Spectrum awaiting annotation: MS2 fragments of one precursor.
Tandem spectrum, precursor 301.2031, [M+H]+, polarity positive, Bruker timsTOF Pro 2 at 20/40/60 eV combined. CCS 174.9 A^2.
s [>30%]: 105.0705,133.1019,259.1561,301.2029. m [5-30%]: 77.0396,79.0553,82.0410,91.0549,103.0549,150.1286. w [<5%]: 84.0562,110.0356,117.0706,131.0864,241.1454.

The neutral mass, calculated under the [M+H]+ assumption, is 301.2031 - 1.0073 = 300.1958 Da.
Elemental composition C17H24N4O (+2.7 ppm, RDBE 8), picked from 11 formulas within 10 ppm.
Product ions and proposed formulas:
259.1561 C14H19N4O+, loss of propene (C3H6)
133.1019 C10H13+, loss of C7H12N4O
105.0705 C8H9+, loss of C9H16N4O
103.0549 C8H7+, loss of C9H18N4O
91.0549 C7H7+, loss of C10H18N4O; benzyl/tropylium
82.0410 C3H4N3+, loss of C14H21NO
79.0553 C6H7+, loss of C11H18N4O
Product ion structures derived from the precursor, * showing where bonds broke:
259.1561 *n1cnnc1CC(=O)NCCc1ccc(CC)cc1
133.1019 *CCc1ccc(CC)cc1
105.0705 *c1ccc(CC)cc1
103.0549 *c1ccc(CC)cc1
Result: N-[2-(4-ethylphenyl)ethyl]-2-[4-(propan-2-yl)-4H-1,2,4-triazol-3-yl]acetamide | C17H24N4O | CCc1ccc(CCNC(=O)Cc2nncn2C(C)C)cc1
Similar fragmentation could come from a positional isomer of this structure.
